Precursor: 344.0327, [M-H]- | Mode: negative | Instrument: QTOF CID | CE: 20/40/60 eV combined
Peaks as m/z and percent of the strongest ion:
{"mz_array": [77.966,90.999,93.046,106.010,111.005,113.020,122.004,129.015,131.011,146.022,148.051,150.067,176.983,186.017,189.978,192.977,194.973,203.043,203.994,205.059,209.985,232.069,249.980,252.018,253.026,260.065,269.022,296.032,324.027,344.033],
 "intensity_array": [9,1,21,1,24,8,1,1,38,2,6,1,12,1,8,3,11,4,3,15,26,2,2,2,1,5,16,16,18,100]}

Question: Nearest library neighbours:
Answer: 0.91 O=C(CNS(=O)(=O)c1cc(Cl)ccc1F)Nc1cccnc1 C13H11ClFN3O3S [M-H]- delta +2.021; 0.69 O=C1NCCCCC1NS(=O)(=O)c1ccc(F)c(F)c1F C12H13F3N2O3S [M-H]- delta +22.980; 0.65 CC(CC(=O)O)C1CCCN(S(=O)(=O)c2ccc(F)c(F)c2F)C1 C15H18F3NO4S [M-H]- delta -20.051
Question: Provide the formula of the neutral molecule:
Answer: C13H10F3N3O3S
Question: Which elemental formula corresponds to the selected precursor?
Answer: C13H9F3N3O3S-
Question: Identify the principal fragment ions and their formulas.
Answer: 209.985 C6H3F3NO2S-; 131.011 C6H2F3-; 111.005 C6HF2-
Question: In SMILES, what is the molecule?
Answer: O=C(CNS(=O)(=O)c1cc(F)c(F)cc1F)Nc1cccnc1
Question: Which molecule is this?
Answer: N-(pyridin-3-yl)-2-(2,4,5-trifluorobenzenesulfonamido)acetamide
